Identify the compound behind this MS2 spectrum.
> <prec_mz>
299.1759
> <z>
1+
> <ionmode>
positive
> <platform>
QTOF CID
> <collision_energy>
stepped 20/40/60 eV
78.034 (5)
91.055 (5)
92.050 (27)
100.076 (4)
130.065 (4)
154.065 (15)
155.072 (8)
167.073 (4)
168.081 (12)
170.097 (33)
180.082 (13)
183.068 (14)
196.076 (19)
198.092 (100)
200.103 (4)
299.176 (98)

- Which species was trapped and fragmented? [M+H]+
- Give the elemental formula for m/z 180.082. C13H10N+
- Chemical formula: C18H22N2O2
- Which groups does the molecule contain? alcohol, tertiary amine, benzene ring, pyridine, pyrrolidine
- Which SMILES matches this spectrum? OCC1CCCN1Cc1cccc(OCc2ccccn2)c1
